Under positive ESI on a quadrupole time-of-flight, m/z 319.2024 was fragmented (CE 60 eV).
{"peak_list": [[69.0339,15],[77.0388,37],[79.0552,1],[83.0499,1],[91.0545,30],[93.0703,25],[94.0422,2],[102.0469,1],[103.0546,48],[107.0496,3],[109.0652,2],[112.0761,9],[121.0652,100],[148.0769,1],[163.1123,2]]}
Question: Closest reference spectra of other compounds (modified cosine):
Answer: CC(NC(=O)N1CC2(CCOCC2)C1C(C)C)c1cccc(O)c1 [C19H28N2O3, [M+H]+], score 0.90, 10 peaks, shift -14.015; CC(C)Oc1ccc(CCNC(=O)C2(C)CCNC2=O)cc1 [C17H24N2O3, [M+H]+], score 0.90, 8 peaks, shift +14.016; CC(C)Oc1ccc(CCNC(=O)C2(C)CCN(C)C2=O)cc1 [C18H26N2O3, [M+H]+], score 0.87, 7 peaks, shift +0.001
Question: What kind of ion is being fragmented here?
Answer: [M+H]+
Question: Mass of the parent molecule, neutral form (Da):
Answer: 318.1943
Question: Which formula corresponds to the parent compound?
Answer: C18H26N2O3
Question: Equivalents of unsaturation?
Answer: 7
Question: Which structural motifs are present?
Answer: amide, lactam, benzene ring
Question: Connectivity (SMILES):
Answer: CCCOc1cccc(CCNC(=O)C2CC(C)CC(=O)N2)c1
